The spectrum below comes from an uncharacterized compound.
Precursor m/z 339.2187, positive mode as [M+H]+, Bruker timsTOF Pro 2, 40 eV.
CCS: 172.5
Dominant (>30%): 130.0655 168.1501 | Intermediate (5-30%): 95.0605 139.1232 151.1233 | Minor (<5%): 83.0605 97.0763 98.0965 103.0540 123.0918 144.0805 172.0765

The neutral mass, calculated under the [M+H]+ assumption, is 339.2187 - 1.0073 = 338.2114 Da.
24 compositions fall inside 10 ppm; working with C20H26N4O (+2.3 ppm; RDBE 10).
Assigned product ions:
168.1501 C9H18N3+, loss of C11H9NO
151.1233 C9H15N2+, loss of C11H12N2O
139.1232 C8H15N2+, loss of C12H12N2O
130.0655 C9H8N+, loss of C11H19N3O; indolylmethyl (quinolinium)
98.0965 C6H12N+, loss of C14H15N3O
95.0605 C5H7N2+, loss of C15H20N2O
These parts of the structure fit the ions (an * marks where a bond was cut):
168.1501 *NCC(c1ccnn1C)C(C)C
151.1233 *CC(c1ccnn1C)C(C)C
139.1232 *C(c1ccnn1C)C(C)C
130.0655 *Cc1c[nH]c2ccccc12
The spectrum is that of 3-(1H-indol-3-yl)-N-[3-methyl-2-(1-methyl-1H-pyrazol-5-yl)butyl]propanamide, C20H26N4O, SMILES c1ccc2c(CCC(=O)NCC(c3ccnn3C)C(C)C)c[nH]c2c1.
